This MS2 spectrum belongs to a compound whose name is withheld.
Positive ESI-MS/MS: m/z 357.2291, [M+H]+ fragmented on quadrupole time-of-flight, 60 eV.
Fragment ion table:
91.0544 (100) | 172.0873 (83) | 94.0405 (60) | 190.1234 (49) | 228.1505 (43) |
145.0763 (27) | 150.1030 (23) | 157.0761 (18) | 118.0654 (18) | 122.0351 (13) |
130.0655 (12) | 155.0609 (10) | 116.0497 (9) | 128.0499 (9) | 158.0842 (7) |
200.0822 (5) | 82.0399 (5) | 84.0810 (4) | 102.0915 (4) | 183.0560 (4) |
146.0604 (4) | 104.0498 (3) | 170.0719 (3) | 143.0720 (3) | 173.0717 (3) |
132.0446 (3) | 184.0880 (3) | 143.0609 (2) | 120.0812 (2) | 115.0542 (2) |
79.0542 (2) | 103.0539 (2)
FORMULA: C20H28N4O2
SMILES: c1ccc(C(C(=O)Nc2cnn(CC(C)C)c2)N2CCC(O)CC2)cc1
NAME: 2-(4-hydroxypiperidin-1-yl)-N-[1-(2-methylpropyl)-1H-pyrazol-4-yl]-2-phenylacetamide
